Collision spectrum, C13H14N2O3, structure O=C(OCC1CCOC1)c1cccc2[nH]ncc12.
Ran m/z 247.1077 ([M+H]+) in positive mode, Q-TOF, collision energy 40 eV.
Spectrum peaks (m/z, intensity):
# Major (> 30 %)
92.0499 117.0450 119.0607 145.0406 163.0505
# Moderate (5–30 %)
90.0343
# Minor (≤ 5 %)
65.0390 135.0558
